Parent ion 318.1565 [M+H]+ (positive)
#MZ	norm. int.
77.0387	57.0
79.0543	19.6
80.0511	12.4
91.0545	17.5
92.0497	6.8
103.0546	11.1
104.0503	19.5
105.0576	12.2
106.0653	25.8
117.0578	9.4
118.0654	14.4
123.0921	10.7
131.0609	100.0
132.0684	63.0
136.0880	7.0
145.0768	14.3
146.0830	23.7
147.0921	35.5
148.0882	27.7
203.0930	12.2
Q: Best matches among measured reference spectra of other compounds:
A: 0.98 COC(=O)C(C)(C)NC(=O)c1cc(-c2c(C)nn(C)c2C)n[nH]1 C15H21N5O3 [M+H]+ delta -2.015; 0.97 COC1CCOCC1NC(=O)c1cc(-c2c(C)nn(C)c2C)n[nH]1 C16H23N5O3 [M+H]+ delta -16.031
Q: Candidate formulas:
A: C15H19N5O3 (+1.4 ppm), C10H22F3N5OS (-1.6 ppm), C15H27NO2S2 (+2.8 ppm), C9H24ClN5O5 (+8.3 ppm); 31 CHNOPSFCl formulas within 10 ppm
Q: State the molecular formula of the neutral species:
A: C15H19N5O3
Q: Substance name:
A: (2R)-1-{1',3',5'-trimethyl-1H,1'H-[3,4'-bipyrazole]-5-carbonyl}pyrrolidine-2-carboxylic acid
Q: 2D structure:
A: Cc1nn(C)c(C)c1-c1cc(C(=O)N2CCCC2C(=O)O)[nH]n1
Q: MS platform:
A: Bruker timsTOF Pro 2
Q: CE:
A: 60 eV
Q: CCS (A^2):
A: 179.7
